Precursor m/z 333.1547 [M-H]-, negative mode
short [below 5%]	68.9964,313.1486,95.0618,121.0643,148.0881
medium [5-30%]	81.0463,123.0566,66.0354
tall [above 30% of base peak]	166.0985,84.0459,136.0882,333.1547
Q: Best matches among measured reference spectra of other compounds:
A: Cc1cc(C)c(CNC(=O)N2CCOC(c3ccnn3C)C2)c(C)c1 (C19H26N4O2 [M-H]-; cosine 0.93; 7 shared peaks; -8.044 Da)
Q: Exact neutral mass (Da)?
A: 334.1617
Q: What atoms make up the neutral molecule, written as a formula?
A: C14H21F3N4O2
Q: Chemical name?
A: 2-(1-methyl-1H-pyrazol-5-yl)-N-[(2S)-1,1,1-trifluoro-3-methylbutan-2-yl]morpholine-4-carboxamide
Q: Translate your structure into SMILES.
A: CC(C)C(NC(=O)N1CCOC(c2ccnn2C)C1)C(F)(F)F
Q: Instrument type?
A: Bruker timsTOF Pro 2
Q: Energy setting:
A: stepped 20/40/60 eV
Q: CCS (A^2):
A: 171.0
